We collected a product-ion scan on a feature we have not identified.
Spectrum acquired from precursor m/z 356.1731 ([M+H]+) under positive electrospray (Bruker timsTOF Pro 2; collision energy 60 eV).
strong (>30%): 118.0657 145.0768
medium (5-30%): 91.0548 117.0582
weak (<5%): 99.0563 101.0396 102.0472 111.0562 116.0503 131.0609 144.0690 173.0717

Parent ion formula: C18H22N5O3+. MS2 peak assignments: 145.0768 C9H9N2+; 99.0563 C4H7N2O+. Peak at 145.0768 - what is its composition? C9H9N2+. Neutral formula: C18H21N5O3. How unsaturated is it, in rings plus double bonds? 11. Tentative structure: Cn1cc(OC2COCC2NC(=O)Cc2nn(C)c3ccccc23)cn1.
